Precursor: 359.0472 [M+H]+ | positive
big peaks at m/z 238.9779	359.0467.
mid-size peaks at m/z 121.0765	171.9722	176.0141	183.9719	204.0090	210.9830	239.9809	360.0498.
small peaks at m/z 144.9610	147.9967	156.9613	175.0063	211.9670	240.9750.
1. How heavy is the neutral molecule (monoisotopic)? 358.0388
2. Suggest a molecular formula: C17H12Cl2N4O
3. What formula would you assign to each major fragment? 238.9779 C10H5Cl2N2O+, 210.9830 C9H5Cl2N2+, 175.0063 C9H4ClN2+, 144.9610 C6H3Cl2+, 121.0765 C7H9N2+
4. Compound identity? 1-(2,4-dichlorophenyl)-4-{1H,2H,3H-pyrrolo[3,2-c]pyridine-1-carbonyl}-1H-pyrazole
5. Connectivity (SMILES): O=C(c1cnn(-c2ccc(Cl)cc2Cl)c1)N1CCc2cnccc21
6. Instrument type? Bruker timsTOF Pro 2
7. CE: stepped 20/40/60 eV
8. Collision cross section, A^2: 188.4
